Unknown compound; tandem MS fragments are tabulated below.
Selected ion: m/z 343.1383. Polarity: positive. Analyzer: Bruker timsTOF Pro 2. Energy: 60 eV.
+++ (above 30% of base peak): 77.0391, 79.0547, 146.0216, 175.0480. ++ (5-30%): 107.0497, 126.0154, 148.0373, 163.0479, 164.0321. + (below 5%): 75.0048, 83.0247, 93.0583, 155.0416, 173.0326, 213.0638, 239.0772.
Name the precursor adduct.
[M+H]+
Empirical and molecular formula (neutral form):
C15H17F3N4O2
Assigned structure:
Cc1noc(C2CC(O)C(CNc3cc(C(F)(F)F)ccn3)C2)n1
